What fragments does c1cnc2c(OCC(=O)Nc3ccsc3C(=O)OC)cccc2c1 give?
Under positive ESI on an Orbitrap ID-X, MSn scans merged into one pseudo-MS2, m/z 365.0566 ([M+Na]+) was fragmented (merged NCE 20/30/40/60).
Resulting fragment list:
365.056	100	C17H14N2NaO4S+
167.034	15
333.030	8	C16H10N2NaO3S+
208.037	4	C11H7NNaO2+
180.041	3	C10H7NNaO+
